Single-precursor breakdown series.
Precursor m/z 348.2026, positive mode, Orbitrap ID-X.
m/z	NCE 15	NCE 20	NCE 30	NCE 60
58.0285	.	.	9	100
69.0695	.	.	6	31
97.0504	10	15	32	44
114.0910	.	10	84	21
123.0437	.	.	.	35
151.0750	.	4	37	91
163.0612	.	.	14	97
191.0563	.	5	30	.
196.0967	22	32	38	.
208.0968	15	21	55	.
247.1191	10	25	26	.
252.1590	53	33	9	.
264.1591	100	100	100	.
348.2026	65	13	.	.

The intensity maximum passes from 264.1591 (C15H22NO3+) at low energy to 58.0285 (C2H4NO+) at high energy.
Which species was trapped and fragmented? [M+H]+. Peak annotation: 264.1591 C15H22NO3+; 252.1590 C14H22NO3+; 247.1191 C12H15N4O2+; 208.0968 C11H14NO3+; 196.0967 C10H14NO3+; 151.0750 C9H11O2+; 114.0910 C6H12NO+; 97.0504 C3H5N4+. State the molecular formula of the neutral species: C17H25N5O3. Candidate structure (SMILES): c1n[nH]c(NCc2ccc(OCC(=O)NC(C)(C)C)c(OCC)c2)n1.
